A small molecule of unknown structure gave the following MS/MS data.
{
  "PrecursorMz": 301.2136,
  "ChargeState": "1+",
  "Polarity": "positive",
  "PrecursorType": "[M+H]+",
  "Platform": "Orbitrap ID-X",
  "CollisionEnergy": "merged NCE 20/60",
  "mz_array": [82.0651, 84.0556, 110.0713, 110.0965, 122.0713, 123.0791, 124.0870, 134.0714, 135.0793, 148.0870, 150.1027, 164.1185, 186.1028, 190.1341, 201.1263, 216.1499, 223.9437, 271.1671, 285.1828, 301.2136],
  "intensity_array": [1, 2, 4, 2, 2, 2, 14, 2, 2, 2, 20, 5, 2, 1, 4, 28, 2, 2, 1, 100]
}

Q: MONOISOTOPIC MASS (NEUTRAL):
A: 300.2062
Q: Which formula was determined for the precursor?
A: C16H25N6+
Q: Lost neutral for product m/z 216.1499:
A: C3H7N3
Q: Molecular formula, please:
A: C16H24N6
Q: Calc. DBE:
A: 8
Q: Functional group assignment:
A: piperidine, pyrimidine
Q: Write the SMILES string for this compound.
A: Cn1cnnc1C1CCN(c2nccc(C(C)(C)C)n2)CC1
